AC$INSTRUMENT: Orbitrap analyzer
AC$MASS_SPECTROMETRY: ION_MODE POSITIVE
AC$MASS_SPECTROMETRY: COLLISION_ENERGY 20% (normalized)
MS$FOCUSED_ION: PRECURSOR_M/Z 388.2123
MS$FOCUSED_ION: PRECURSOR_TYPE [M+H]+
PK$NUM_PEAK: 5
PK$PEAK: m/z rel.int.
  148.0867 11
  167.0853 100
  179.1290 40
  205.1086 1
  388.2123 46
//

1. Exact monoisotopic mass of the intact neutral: 387.2059
2. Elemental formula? C23H25N5O
3. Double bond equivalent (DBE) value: 14
4. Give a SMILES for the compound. Cc1ccc(N2CC(N(C)C(=O)NC(c3ccccc3)c3ccccc3)C2)nn1
